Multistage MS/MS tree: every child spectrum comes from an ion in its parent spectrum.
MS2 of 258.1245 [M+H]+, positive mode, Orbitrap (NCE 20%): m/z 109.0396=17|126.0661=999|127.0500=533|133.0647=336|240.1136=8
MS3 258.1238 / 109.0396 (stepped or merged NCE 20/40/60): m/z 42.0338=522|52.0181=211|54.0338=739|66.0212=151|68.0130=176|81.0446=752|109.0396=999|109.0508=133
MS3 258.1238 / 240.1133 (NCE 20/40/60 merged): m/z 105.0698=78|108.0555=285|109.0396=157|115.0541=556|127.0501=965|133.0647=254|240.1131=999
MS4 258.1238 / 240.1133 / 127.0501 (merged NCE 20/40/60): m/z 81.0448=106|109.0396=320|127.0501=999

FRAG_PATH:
C14H16N3O2+, minus C9H11NO gives C5H5N2O+
C14H16N3O2+, minus H2O gives C14H14N3O+
Q: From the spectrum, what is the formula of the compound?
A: C14H15N3O2
Q: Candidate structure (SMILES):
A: c12ccccc1CC(O)C2NC(=O)c1cn(C)cn1
